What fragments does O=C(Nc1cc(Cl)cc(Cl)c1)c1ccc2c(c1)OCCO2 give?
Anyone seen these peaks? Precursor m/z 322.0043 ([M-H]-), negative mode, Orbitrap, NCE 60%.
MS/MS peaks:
69.0340 [0.25] 79.0184 [0.04][C5H3O-] 81.0340 [0.13][C5H5O-] 95.0133 [0.02] 97.0289 [0.18] 105.0214 [1.00][C6H3NO-] 107.0133 [0.24][C6H3O2-] 121.0288 [0.02][C7H5O2-] 125.0238 [0.03] 144.9612 [0.05][C6H3Cl2-] 149.0112 [0.05][C7H3NO3-] 159.9719 [0.19][C6H4Cl2N-] 185.9510 [0.03][C7H2Cl2NO-] 291.9932 [0.03][C14H8Cl2NO2-] 293.9723 [0.09][C13H6Cl2NO3-]
